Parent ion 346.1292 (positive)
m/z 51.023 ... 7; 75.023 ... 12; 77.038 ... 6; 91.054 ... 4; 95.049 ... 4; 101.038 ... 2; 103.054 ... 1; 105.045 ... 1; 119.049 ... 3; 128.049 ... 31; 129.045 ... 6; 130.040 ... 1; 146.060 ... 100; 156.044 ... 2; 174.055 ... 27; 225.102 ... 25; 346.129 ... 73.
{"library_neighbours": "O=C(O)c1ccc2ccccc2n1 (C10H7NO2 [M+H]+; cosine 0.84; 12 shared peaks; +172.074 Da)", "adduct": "[M+H]+", "candidate_formulas": "C19H15N5O2 (-1.9 ppm), C18H19NO6 (+2.0 ppm), C10H23N3O8S (+3.9 ppm); 32 CHNOPSFCl formulas within 5 ppm", "formula": "C19H15N5O2", "precursor_ion": "C19H16N5O2+", "rdbe": "15", "smiles": "N#Cc1nccnc1OC1CCN(C(=O)c2nccc3ccccc23)C1", "instrument": "Orbitrap ID-X, MSn scans merged into one pseudo-MS2", "collision_energy": "NCE 20/30/40/60 merged"}
